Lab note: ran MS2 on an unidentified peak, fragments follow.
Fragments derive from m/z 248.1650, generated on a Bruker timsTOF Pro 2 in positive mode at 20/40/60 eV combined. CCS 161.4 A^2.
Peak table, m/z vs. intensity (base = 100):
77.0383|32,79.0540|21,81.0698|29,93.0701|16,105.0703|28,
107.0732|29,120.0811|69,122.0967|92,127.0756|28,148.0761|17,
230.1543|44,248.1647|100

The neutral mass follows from [M+H]+ as 248.1650 - 1.0073 = 247.1577 Da.
5 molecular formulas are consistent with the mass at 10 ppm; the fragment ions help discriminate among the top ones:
C8H21N7S -0.8 ppm, 46%
C15H21NO2 +2.0 ppm, 100%
C8H18FN7O +8.2 ppm, 50%
Looks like C15H21NO2 is the answer: fragments fit, +2.0 ppm, RDBE 6.
The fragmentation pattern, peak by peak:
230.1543 C15H20NO+, loss of water (H2O)
122.0967 C8H12N+, loss of C7H10O2
120.0811 C8H10N+, loss of C7H12O2
81.0698 C6H9+, loss of C9H13NO2
77.0383 C6H5+, loss of C9H17NO2; phenyl
The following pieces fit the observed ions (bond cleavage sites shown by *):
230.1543 *CCC(CC(*)C)C(=O)Nc1ccc(C)c(C)c1
122.0967 *Nc1ccc(C)c(C)c1
120.0811 *Nc1ccc(C)c(C)c1
Identified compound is N-(3,4-dimethylphenyl)-2-methyloxane-4-carboxamide; C15H21NO2; Cc1ccc(NC(=O)C2CCOC(C)C2)cc1C
